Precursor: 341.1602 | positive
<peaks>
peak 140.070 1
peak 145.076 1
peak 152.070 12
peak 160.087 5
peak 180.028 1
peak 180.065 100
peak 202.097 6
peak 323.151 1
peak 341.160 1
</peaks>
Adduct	[M+H]+
Neutral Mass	340.1535
Formula	C18H20N4O3
Rdbe	11
Smiles	c1ccc2c(c1)nc(CNC(=O)Cn1cc(OC)c(=O)cc1C)n2C
Instrument	Orbitrap ID-X
Collision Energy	NCE 30
